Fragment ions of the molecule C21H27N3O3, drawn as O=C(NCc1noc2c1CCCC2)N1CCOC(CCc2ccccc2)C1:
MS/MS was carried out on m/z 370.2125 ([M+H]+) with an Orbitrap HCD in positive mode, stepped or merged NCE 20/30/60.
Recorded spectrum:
strong (>30%): 91.0540 [C7H7+] 131.0854 [C10H11+] 179.0815 [C9H11N2O2+] 192.1382 [C12H18NO+]
medium (5-30%): 74.0598 [C3H8NO+] 79.0539 [C6H7+] 81.0696 [C6H9+] 129.0697 [C10H9+] 154.0861 [C8H12NO2+] 218.1177 [C13H16NO2+] 370.2122 [C21H28N3O3+]
weak (<5%): 55.0177 [C3H3O+] 56.0493 [C3H6N+] 67.0539 [C5H7+] 70.0285 [C3H4NO+] 80.0492 [C5H6N+] 105.0697 [C8H9+] 108.0806 [C7H10N+] 116.0619 [C9H8+]
